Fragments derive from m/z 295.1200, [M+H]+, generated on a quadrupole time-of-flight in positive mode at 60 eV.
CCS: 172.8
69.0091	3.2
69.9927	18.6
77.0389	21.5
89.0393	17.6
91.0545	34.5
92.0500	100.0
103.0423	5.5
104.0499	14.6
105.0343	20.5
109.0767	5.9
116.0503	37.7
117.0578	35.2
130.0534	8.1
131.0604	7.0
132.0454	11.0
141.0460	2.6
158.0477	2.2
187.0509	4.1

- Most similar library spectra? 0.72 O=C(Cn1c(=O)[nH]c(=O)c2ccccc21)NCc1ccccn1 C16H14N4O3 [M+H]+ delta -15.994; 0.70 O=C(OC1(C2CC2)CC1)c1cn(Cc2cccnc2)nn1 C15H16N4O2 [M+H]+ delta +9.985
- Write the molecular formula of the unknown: C16H14N4O2
- Identify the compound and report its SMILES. c1cccc(CNC(=O)Nc2cc(-c3ccccc3)on2)n1
